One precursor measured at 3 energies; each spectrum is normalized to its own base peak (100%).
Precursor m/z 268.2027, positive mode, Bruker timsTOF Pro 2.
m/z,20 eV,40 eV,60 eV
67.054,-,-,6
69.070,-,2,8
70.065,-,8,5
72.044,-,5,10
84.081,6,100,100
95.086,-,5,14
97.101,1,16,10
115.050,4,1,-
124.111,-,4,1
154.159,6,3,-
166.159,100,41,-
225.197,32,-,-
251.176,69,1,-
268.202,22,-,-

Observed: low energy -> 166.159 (C11H20N+) base peak; high energy -> 84.081 (C5H10N+) base peak.
Adduct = [M+H]+
Fragments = 251.176 C14H23N2O2+; 225.197 C13H25N2O+; 166.159 C11H20N+; 97.101 C7H13+; 95.086 C7H11+; 84.081 C5H10N+; 72.044 C3H6NO+
Formula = C14H25N3O2
Smiles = C=CCN(CCC(=O)NC(N)=O)CC1CCCCC1
